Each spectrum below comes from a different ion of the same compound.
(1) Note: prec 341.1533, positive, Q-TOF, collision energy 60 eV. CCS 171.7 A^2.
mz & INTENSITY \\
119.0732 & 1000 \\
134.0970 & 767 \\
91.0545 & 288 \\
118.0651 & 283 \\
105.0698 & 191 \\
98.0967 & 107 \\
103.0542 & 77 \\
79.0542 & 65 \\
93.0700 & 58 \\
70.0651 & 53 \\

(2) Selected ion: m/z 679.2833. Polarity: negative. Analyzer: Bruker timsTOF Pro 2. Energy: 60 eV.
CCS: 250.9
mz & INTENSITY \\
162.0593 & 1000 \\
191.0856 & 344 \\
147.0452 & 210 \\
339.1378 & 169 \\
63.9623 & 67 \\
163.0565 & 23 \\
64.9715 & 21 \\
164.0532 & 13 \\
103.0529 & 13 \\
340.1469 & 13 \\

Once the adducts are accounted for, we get 340.1460 from 341.1533 as [M+H]+; 340.1453 from 679.2833 as [2M-H]-.
{"formula": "C16H24N2O4S", "fragments": "from the [M+H]+ precursor, 134.0970 C9H12N+; 119.0732 C8H9N+; 118.0651 C8H8N+; 105.0698 C8H9+; 91.0545 C7H7+", "smiles": "C(c1ccccc1)C(C(=O)O)N(C)S(=O)(=O)N1CCCCCC1"}
